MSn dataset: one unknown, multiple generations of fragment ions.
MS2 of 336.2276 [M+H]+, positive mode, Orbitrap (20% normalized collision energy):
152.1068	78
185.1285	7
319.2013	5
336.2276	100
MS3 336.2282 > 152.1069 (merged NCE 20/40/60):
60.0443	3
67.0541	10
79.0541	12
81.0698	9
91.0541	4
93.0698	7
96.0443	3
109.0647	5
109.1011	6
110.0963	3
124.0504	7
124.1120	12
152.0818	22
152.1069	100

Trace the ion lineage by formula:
C18H30N3O3+ -(C9H16N2O2)-> C9H14NO+
Q: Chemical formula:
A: C18H29N3O3
Q: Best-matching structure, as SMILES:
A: N1C2CCC1CC(CC(=O)N1CCN(C(=O)C3CCCO3)CC1)C2
